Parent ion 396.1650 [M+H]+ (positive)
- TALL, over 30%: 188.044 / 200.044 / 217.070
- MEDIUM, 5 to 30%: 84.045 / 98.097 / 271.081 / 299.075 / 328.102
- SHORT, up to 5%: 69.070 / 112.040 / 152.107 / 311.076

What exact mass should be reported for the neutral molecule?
395.1569
Determine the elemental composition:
C18H20F3N5O2
Composition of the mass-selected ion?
C18H21F3N5O2+
Exercise: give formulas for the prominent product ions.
328.102 C13H13F3N5O2+; 299.075 C12H10F3N4O2+; 271.081 C11H10F3N4O+; 217.070 C8H8F3N4+; 200.044 C8H5F3N3+; 188.044 C7H5F3N3+; 98.097 C6H12N+; 84.045 C4H6NO+
Ring/double-bond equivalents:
10
Structure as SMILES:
O=C(NCc1nnc2ccc(C(F)(F)F)cn12)C1CC(=O)N(C2CCCC2)C1
Instrument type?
Bruker timsTOF Pro 2
Energy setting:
40 eV
CCS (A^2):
182.9
